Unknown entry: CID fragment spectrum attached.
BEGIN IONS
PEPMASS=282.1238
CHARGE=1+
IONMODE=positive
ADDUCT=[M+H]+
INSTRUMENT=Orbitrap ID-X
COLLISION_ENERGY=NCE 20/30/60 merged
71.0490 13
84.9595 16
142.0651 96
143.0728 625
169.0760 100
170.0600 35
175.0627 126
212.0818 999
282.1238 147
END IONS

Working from [M+H]+: M = 282.1238 - 1.0073 = 281.1165 Da.
Note: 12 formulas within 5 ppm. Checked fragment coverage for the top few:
C7H17FN7O2P -0.1 ppm, 99%
C16H15N3O2 +0.3 ppm, 99%
C8H17ClFN7O -0.7 ppm, 88%
C11H16ClN7 +3.4 ppm, 86%
C11H15F4N3O +5.0 ppm, 50%
Rather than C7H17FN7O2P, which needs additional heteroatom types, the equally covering C16H15N3O2 is selected (+0.3 ppm, RDBE 11).
Interpretation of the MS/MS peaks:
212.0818 C12H10N3O+, loss of C4H6O
143.0728 C10H9N+, loss of C6H7N2O2
142.0651 C10H8N+, loss of C6H8N2O2
Which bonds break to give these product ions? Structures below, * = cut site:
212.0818 *c1noc(-c2ccc3nccc(C)c3c2)n1
143.0728 *c1ccc2nccc(C)c2c1
142.0651 *c1ccc2nccc(C)c2c1
The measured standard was 4-methyl-6-[3-(oxolan-2-yl)-1,2,4-oxadiazol-5-yl]quinoline (C16H15N3O2), SMILES Cc1ccnc2ccc(-c3nc(C4CCCO4)no3)cc12.
